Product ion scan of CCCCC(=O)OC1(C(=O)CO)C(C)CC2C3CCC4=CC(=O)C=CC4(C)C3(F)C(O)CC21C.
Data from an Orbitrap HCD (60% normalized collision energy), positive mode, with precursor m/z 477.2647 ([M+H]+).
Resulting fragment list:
147.0810 [100] = C10H11O+
121.0651 [58] = C8H9O+
159.0810 [56]
171.0812 [56]
119.0859 [53] = C9H11+
107.0858 [48] = C8H11+
91.0544 [44] = C7H7+
105.0701 [39] = C8H9+
135.0809 [34] = C9H11O+
95.0857 [29] = C7H11+
263.1440 [29] = C16H20FO2+
93.0700 [28] = C7H9+
173.0970 [28]
185.0969 [25] = C10H14FO2+
143.0860 [22] = C11H11+
57.0699 [21] = C4H9+
